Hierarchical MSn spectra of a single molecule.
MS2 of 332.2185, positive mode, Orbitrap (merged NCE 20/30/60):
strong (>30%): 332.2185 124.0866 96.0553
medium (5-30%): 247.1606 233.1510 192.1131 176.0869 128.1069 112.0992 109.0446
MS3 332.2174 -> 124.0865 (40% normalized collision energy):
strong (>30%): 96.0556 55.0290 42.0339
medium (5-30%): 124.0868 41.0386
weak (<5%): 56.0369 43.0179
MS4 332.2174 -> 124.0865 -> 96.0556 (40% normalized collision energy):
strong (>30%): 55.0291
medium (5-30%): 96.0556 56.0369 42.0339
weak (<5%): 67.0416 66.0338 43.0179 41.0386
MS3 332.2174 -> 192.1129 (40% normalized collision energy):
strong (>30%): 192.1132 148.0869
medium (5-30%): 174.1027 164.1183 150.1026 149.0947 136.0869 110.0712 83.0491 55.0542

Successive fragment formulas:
C16H26N7O+ -(C10H16N4O)-> C6H10N3+ -(C2H4)-> C4H6N3+
C16H26N7O+ -(C6H12N4)-> C10H14N3O+
Give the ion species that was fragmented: [M+H]+. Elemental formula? C16H25N7O. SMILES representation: [nH]1nc(C2CC2)nc1C1CCC(CNCc2nn(CC)nc2C)O1.
